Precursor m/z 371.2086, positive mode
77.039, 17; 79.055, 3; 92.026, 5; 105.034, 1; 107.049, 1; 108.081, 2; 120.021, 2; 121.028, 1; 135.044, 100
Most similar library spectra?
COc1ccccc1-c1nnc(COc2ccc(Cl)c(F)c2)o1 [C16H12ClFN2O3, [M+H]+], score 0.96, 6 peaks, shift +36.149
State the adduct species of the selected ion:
[M+H]+
Which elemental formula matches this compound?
C20H26N4O3
Motif-indicating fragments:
77.039 = phenyl
Putative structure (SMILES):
COc1ccccc1-c1nc(C2CCN(C(C)C(=O)NC3CC3)CC2)no1
Which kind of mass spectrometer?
Bruker timsTOF Pro 2
Energy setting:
60 eV
CCS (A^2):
192.8
